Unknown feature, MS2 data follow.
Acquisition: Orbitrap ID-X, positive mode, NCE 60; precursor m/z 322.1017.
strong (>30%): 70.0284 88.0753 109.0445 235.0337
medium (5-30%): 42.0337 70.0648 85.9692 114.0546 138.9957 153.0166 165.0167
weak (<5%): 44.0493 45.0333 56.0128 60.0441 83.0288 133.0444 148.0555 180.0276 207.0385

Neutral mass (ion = [M+H]+): 322.1017 - 1.0073 = 321.0944 Da.
30 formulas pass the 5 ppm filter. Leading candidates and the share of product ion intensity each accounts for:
C14H18ClF2NO3 +0.3 ppm, 92%
C13H18F2NO4P +0.8 ppm, 94%
C15H16FN3O2S -0.9 ppm, 100%
C8H13F2N9OS +3.9 ppm, 95%
C12H17F2N3O3S -4.5 ppm, 82%
Peak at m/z 114.0546: consistent with C5H8NO2+ from C15H16FN3O2S, impossible for C8H13F2N9OS.
Taking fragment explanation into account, C15H16FN3O2S ranks highest (-0.9 ppm; RDBE 9).
Diagnostic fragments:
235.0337 C11H8FN2OS+, loss of morpholine (C4H9NO)
114.0546 C5H8NO2+, loss of C10H9FN2S
109.0445 C7H6F+, loss of C8H11N3O2S; fluorobenzyl
88.0753 C4H10NO+, loss of C11H7FN2OS
70.0648 C4H8N+, loss of C11H9FN2O2S
70.0284 C3H4NO+, loss of C12H13FN2OS
42.0337 C2H4N+, loss of C13H13FN2O2S
Which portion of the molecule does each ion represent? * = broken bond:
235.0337 *C(=O)Nc1ncc(Cc2cccc(F)c2)s1
114.0546 *C(=O)N1CCOCC1
109.0445 *Cc1cccc(F)c1
88.0753 *N1CCOCC1
All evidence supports C15H16FN3O2S with the connectivity c1nc(NC(=O)N2CCOCC2)sc1Cc1cccc(F)c1.
